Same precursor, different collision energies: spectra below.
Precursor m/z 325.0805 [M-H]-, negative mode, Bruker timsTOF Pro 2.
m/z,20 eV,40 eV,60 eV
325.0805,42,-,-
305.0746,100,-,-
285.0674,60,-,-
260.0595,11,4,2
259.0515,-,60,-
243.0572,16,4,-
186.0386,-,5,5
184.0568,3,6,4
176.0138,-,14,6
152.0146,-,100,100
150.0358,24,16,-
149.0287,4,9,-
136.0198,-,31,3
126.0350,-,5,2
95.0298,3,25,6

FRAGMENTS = 305.0746 C15H11F2N2O3-; 285.0674 C15H10FN2O3-; 260.0595 C13H9FN2O3-; 259.0515 C13H8FN2O3-; 243.0572 C13H8FN2O2-; 150.0358 C8H5FNO-; 95.0298 C6H4F-
FORMULA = C15H13F3N2O3
SMILES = Cn1cc(C(=O)Nc2ccc(F)cc2OCC(F)F)ccc1=O
